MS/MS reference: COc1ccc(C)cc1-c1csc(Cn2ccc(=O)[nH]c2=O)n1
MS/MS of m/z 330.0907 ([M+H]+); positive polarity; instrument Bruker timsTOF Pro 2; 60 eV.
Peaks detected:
strong (>30%): 91.0545 105.0699 115.0545 132.0567 133.0657 135.0261 145.0654 160.0756 163.0215 177.0377 178.0447 184.0760
medium (5-30%): 103.0548 104.0620 117.0700 128.0620 131.0491 144.0805 148.0346 161.0829
Collision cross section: 174.5
